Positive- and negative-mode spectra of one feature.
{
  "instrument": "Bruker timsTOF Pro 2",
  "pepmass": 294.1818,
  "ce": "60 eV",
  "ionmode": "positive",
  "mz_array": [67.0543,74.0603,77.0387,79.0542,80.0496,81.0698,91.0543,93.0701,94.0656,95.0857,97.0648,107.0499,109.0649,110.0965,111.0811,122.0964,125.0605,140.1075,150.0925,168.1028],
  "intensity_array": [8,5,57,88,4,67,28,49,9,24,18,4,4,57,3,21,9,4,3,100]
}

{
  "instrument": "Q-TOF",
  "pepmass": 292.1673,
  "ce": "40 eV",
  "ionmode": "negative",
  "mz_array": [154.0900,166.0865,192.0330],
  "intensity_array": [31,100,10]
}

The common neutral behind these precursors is 293.1745 from 294.1818 as [M+H]+, 293.1746 from 292.1673 as [M-H]-.
1. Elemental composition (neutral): C15H23N3O3
2. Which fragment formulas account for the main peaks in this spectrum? from the [M+H]+ precursor, 168.1028 C9H14NO2+; 110.0965 C7H12N+; 81.0698 C6H9+; 79.0542 C6H7+; 77.0387 C6H5+
3. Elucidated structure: CCCCc1noc(CN2CC3CCCC3(C(=O)O)C2)n1
4. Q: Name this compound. (3aS,6aR)-2-[(3-butyl-1,2,4-oxadiazol-5-yl)methyl]-octahydrocyclopenta[c]pyrrole-3a-carboxylic acid
